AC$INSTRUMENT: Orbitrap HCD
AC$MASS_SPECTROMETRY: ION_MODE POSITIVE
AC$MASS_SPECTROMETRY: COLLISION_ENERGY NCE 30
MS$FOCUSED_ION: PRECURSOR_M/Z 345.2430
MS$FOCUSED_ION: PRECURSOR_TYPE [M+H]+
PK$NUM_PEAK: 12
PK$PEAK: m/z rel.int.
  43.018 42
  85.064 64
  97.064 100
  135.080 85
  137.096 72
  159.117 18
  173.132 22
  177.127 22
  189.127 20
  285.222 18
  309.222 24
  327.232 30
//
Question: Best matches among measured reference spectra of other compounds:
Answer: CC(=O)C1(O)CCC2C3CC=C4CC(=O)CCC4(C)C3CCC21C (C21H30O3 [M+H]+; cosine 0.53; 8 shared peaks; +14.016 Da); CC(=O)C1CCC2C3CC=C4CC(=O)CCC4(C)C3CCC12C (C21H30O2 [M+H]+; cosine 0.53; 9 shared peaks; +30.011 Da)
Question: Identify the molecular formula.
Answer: C22H32O3
Question: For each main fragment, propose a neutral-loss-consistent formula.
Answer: 327.232 C22H31O2+, 309.222 C22H29O+, 177.127 C12H17O+, 137.096 C9H13O+, 135.080 C9H11O+, 97.064 C6H9O+, 85.064 C5H9O+, 43.018 C2H3O+
Question: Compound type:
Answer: Pregnane steroids
Question: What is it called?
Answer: medrysone
Question: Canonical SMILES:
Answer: C1CC2C3CC(C)C4=CC(=O)CCC4(C)C3C(O)CC2(C)C1C(C)=O
